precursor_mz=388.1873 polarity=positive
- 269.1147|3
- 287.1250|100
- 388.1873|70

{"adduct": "[M+H]+", "formula": "C21H21N7O", "fragments": "269.1147 C13H13N6O+", "smiles": "c1ccnc(N2CCN(c3ccc(C(=O)N4CCc5ccccc54)nn3)CC2)n1", "name": "1-{6-[4-(PYRIMIDIN-2-YL)PIPERAZIN-1-YL]PYRIDAZINE-3-CARBONYL}-2,3-DIHYDRO-1H-INDOLE", "instrument": "Orbitrap ID-X", "collision_energy": "NCE 20%"}
